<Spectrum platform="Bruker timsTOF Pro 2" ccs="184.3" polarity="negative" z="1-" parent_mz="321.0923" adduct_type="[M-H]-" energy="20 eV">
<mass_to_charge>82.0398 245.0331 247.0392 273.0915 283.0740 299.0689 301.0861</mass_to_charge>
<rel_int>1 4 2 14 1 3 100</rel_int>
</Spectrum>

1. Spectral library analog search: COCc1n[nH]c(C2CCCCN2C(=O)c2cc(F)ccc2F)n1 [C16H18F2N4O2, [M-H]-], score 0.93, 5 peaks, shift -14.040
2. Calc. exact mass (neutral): 322.0997
3. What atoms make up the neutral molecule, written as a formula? C15H16ClFN4O
4. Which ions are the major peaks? 301.0861 C15H14ClN4O-, 273.0915 C14H14ClN4-
5. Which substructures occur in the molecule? amide, benzene ring, piperidine, aryl fluoride, aryl chloride
6. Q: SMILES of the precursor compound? c1(F)ccc(Cl)cc1C(=O)N1CCCCC1c1n[nH]c(C)n1
